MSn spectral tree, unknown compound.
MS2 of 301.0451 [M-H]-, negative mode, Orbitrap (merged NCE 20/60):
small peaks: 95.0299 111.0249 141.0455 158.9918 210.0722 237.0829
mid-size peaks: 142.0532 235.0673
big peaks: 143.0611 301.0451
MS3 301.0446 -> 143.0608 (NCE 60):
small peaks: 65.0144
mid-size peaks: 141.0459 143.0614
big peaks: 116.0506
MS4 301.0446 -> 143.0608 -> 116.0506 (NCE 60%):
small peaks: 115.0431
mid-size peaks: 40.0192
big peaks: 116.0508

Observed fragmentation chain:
C15H10FN2O2S- -(C6H3FO2S)-> C9H7N2- -(CHN)-> C8H6N-
FORMULA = C15H11FN2O2S
NAME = 4-FLUORO-N-(QUINOLIN-3-YL)BENZENESULFONAMIDE
SMILES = O=S(=O)(Nc1cnc2ccccc2c1)c1ccc(F)cc1
